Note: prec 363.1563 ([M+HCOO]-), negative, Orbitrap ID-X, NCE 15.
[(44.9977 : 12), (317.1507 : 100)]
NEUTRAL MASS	318.1580
CANDIDATE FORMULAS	C17H22N2O4 (+0.4 ppm), C10H22N8O2S (-1.7 ppm), C14H26ClF3O2 (+2.4 ppm), C13H26F3O3P (+2.9 ppm); 18 CHNOPSFCl formulas within 5 ppm
FORMULA	C17H22N2O4
GROUPS	amide, lactam, alcohol, benzene ring
SMILES	O=C(NC1(CO)CCOCC1)c1cccc(N2CCCC2=O)c1
